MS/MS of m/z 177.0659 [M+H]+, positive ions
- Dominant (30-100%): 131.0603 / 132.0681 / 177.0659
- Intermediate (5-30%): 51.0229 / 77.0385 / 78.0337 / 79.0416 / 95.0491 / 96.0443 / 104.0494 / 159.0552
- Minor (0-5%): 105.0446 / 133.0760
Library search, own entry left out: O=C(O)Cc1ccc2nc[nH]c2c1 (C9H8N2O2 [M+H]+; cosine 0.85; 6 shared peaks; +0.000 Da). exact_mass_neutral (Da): 176.0586. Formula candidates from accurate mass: C9H8N2O2 (+0.3 ppm). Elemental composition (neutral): C9H8N2O2. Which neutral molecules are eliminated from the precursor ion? H2O (water) to 159.0552, CH2O2 (formic acid (or H2O + CO)) to 131.0603. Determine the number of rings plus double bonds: 7. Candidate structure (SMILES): O=C(O)Cc1c[nH]c2cnccc12. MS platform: Orbitrap ID-X, MSn scans merged into one pseudo-MS2. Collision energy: merged NCE 20/40/45/60.
